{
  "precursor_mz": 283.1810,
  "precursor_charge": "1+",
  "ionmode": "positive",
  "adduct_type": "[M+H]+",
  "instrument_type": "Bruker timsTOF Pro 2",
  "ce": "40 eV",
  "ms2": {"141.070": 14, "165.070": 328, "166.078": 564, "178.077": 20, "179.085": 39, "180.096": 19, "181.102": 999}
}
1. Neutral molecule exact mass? 282.1732
2. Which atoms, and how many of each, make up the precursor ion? C18H23N2O+
3. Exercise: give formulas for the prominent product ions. 181.102 C14H13+; 166.078 C13H10+; 165.070 C13H9+
4. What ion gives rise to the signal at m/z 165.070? C13H9+
5. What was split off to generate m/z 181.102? C4H10N2O
6. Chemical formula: C18H22N2O
7. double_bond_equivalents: 9
8. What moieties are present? amide; secondary amine; benzene ring
9. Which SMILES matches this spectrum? CNC(C)C(=O)NCc1cccc(-c2ccc(C)cc2)c1
